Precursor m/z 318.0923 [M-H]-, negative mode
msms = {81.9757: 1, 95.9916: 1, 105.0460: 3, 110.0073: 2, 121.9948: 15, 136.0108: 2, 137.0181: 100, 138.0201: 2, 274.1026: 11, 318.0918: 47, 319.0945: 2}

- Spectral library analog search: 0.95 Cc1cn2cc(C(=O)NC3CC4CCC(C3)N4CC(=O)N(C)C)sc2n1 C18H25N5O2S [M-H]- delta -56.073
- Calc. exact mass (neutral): 319.0991
- Give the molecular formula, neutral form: C15H17N3O3S
- Any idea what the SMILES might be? Cc1cn2cc(C(=O)N3CC(C(=O)O)C(C4CC4)C3)sc2n1
- Chemical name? rac-(3R,4R)-4-cyclopropyl-1-{6-methylimidazo[2,1-b][1,3]thiazole-2-carbonyl}pyrrolidine-3-carboxylic acid
- Instrument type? Bruker timsTOF Pro 2
- Which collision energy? stepped 20/40/60 eV
- CCS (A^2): 179.0
